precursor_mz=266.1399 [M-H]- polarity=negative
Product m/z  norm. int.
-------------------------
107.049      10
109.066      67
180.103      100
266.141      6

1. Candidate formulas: C14H21NO4 (+0.4 ppm), C8H22N5O3P (+4.3 ppm), C15H22FNS (+5.5 ppm), C7H18FN7O3 (+6.2 ppm), C12H18FN5O (-8.8 ppm); 12 CHNOPSFCl formulas within 10 ppm
2. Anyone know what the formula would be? C14H21NO4
3. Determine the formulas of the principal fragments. 180.103 C10H14NO2-; 109.066 C7H9O-; 107.049 C7H7O-
4. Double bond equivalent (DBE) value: 5
5. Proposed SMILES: CCc1cc(C)c(C(=O)N(CC)CC(C)C(=O)O)o1
6. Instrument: Bruker timsTOF Pro 2
7. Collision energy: stepped 20/40/60 eV
8. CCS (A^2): 178.5
